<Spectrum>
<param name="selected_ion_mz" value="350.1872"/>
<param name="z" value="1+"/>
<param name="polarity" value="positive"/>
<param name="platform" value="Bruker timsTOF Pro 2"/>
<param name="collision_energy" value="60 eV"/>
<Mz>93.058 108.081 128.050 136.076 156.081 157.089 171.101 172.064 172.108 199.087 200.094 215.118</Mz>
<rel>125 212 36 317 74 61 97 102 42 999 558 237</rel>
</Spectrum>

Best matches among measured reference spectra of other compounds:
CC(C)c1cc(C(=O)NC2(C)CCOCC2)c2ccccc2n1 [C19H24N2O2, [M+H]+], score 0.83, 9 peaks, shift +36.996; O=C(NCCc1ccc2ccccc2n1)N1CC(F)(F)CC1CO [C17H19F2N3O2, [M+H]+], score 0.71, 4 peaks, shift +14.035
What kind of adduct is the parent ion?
[M+H]+
Formulas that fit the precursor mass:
C15H29Cl2N5 (-0.2 ppm), C15H28ClF4NO (+1.1 ppm), C21H23N3O2 (+2.6 ppm), C16H29FNO4P (-5.4 ppm), C18H27N3O2S (-7.1 ppm); 38 CHNOPSFCl formulas within 10 ppm
Formula:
C21H23N3O2
Give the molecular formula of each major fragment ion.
200.094 C12H12N2O+, 199.087 C12H11N2O+, 136.076 C8H10NO+
How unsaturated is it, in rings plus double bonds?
12
Predicted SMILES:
Cc1cc(C)c(CNC(=O)c2cc(C(C)C)nc3ccccc23)c(=O)[nH]1
